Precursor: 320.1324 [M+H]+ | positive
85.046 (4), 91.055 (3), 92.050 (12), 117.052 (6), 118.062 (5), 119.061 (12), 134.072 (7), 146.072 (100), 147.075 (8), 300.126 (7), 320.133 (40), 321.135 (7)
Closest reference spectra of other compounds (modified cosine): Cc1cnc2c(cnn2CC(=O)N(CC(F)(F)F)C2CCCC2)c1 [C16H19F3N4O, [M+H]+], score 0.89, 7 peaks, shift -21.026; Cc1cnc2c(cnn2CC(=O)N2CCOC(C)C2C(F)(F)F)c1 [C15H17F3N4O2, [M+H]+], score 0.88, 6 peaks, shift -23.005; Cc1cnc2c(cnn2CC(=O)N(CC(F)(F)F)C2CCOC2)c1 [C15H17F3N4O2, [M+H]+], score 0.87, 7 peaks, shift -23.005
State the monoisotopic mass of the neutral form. 319.1245
From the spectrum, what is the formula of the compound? C15H15F2N5O
Neutral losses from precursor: FH (hydrogen fluoride) to 300.126
Q: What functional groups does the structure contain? pyridine; pyrazole
Compound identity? 3-(3,3-difluorocyclopentyl)-5-({5-methyl-1H-pyrazolo[3,4-b]pyridin-1-yl}methyl)-1,2,4-oxadiazole
Assigned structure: Cc1cnc2c(cnn2Cc2nc(C3CCC(F)(F)C3)no2)c1
MS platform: Bruker timsTOF Pro 2
CE: 20/40/60 eV combined
CCS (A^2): 168.5
